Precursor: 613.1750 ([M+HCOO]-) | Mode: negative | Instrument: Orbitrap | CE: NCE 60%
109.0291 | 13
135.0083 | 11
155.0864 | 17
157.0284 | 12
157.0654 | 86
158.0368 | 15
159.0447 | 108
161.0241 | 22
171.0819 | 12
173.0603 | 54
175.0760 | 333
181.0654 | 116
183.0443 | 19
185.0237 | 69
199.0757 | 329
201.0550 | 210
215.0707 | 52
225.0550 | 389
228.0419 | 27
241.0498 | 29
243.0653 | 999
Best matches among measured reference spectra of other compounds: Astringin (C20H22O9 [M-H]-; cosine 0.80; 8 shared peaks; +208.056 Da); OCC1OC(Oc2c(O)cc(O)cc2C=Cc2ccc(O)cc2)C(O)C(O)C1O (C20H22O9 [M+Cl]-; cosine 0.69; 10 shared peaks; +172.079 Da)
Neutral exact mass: 568.1792
Empirical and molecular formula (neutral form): C26H32O14
Key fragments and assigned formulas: 243.0653 C14H11O4-; 225.0550 C14H9O3-; 201.0550 C12H9O3-; 199.0757 C13H11O2-; 181.0654 C13H9O-
Chemical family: Phenylpropanoids and polyketides > Stilbenes > Stilbene glycosides
Natural-product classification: Shikimates and Phenylpropanoids / Stilbenoids
Identify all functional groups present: phenol, alcohol, glycoside, benzene ring
Please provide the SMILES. OCC1OC(Oc2cc(O)cc(C=Cc3ccc(OC4OC(CO)C(O)C(O)C4O)cc3O)c2)C(O)C(O)C1O
Compound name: Mulberroside A
